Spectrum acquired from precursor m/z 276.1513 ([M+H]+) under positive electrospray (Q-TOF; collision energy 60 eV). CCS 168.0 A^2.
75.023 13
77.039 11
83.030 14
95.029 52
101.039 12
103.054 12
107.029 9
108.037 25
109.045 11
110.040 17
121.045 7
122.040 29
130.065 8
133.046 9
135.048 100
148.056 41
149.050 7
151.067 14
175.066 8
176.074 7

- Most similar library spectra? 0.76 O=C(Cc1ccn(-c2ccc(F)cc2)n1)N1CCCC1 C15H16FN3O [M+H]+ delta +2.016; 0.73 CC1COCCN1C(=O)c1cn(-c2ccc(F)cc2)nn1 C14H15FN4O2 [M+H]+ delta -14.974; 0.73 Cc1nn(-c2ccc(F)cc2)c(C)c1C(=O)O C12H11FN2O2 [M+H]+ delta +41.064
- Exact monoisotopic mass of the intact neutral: 275.1434
- Formula: C15H18FN3O
- Key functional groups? amide; benzene ring; pyrazole; aryl fluoride
- SMILES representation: Cc1nn(-c2ccc(F)cc2)c(C)c1C(=O)NC(C)C
